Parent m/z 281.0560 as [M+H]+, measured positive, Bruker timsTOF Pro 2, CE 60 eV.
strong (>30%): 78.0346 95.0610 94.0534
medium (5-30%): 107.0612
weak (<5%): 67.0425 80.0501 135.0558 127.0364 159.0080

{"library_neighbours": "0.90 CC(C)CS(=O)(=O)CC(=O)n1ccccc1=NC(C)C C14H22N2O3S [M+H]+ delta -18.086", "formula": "C13H10F2N2OS", "fragments": "135.0558 C7H7N2O+", "smiles": "O=C(CSc1ccc(F)c(F)c1)Nc1ccccn1"}
